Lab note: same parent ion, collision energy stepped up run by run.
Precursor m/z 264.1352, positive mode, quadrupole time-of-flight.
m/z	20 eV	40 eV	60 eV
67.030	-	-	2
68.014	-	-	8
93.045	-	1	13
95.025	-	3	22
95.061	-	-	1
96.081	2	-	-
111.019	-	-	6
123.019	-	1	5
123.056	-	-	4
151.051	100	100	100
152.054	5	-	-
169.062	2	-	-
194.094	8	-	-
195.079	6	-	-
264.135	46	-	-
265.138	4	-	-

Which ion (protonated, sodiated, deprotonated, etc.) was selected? [M+H]+
Which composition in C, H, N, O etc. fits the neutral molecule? C13H17N3O3
Translate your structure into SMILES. O=C(c1cc2n(n1)CCCO2)N1CCOCC12CC2
